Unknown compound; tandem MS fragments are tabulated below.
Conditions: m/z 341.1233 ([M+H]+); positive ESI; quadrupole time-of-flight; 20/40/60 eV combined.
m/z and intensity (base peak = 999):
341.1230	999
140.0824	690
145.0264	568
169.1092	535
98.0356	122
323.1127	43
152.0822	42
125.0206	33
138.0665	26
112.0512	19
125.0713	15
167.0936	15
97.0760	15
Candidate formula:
C15H15F3N4O2
Resolved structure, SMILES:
O=C(Cc1cc(F)c(F)cc1F)N1CCCC(c2nc(=O)[nH][nH]2)C1
